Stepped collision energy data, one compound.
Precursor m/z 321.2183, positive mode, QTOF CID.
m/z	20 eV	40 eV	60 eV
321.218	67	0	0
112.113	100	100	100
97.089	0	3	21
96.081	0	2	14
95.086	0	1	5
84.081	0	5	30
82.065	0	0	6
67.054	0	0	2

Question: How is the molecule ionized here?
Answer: [M+H]+
Question: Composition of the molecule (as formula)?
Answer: C18H28N2O3
Question: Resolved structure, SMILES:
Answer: COc1ccc(CCNC(=O)C2NCCCC2(C)C)cc1OC
